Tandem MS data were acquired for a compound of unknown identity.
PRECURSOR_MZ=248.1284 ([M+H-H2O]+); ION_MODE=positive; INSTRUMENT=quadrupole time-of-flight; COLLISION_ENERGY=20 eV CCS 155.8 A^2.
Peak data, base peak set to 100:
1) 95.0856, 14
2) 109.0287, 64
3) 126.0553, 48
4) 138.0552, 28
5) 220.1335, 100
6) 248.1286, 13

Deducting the [M+H-H2O]+ adduct from the precursor gives 248.1284 + 17.0033 = 265.1317 Da.
At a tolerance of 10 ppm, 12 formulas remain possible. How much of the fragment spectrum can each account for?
C14H19NO4 +1.1 ppm, 100%
C7H19N7O2S -1.5 ppm, 5%
C11H20FNO5 -3.3 ppm, 24%
C8H20N5O3P +4.9 ppm, 61%
C7H16FN7O3 +6.9 ppm, 61%
C14H19NO4 (+1.1 ppm, RDBE 6) gives the best fit to the product ions.
Annotated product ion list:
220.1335 C13H18NO2+, loss of carbon monoxide (CO)
138.0552 C7H8NO2+, loss of C7H10O
126.0553 C6H8NO2+, loss of C8H10O
109.0287 C6H5O2+, loss of C8H13NO
95.0856 C7H11+, loss of C7H7NO3
Substructure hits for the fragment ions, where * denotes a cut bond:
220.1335 *C1(CNC(=O)c2ccc(C)o2)CCCCC1
138.0552 *CNC(=O)c1ccc(C)o1
126.0553 *NC(=O)c1ccc(C)o1
109.0287 *C(=O)c1ccc(C)o1
Result: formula C14H19NO4, SMILES Cc1ccc(C(=O)NCC2(C(=O)O)CCCCC2)o1
